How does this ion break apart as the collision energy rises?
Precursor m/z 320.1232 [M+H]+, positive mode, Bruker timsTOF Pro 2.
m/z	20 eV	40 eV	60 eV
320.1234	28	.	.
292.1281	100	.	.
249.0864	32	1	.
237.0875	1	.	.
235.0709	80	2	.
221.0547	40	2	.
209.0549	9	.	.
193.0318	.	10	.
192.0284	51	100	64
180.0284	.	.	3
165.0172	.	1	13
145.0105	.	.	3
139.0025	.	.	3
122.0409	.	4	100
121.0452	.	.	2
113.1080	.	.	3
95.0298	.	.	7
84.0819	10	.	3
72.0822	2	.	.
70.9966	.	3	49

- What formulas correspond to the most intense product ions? 292.1281 C15H19FN3S+; 249.0864 C13H14FN2S+; 235.0709 C12H12FN2S+; 221.0547 C11H10FN2S+; 192.0284 C10H7FNS+
- Empirical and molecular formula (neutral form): C16H18FN3OS
- Molecular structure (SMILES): CC1C(=O)NCCCN1Cc1csc(-c2ccc(F)cc2)n1
